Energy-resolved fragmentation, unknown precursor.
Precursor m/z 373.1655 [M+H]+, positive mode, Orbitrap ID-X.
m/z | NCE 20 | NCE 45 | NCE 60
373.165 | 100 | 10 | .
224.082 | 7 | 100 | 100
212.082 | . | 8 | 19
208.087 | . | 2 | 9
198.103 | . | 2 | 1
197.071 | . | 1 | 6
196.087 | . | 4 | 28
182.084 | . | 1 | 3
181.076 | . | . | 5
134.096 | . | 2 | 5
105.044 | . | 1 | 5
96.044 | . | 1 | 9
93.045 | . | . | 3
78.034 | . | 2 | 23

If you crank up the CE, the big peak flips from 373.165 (C22H21N4O2+) to 224.082 (C13H10N3O+).
fragments	224.082 C13H10N3O+, 212.082 C12H10N3O+, 196.087 C12H10N3+
formula	C22H20N4O2
smiles	Cc1cccc(NC(=O)Cn2c(=O)n(-c3ccccc3)c3ncccc32)c1C
